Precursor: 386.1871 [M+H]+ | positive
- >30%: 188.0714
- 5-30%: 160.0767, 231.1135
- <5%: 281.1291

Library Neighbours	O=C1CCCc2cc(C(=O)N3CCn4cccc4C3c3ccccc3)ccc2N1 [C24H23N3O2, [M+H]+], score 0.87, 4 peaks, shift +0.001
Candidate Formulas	C13H28FN5O5S (+0.8 ppm), C24H23N3O2 (+2.1 ppm), C17H33Cl2NO4 (+3.0 ppm); 75 CHNOPSFCl formulas within 10 ppm
Formula	C24H23N3O2
Smiles	O=C1CCCN1c1ccc(C(=O)N2CCn3cccc3C2c2ccccc2)cc1
Name	1-(4-{1-phenyl-1H,2H,3H,4H-pyrrolo[1,2-a]pyrazine-2-carbonyl}phenyl)pyrrolidin-2-one
Instrument	Bruker timsTOF Pro 2
Collision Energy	40 eV
Ccs	199.6
